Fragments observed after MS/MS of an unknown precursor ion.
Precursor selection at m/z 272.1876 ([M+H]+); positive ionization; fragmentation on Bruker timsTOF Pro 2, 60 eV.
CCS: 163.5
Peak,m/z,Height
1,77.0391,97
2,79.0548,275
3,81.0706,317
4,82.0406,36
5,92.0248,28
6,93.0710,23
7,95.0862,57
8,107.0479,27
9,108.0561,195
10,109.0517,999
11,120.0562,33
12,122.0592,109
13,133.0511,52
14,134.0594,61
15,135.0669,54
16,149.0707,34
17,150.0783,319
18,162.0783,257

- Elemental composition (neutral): C15H21N5
- Deduced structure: Cc1cc(N2CCCC3CCCCC32)n2ncnc2n1
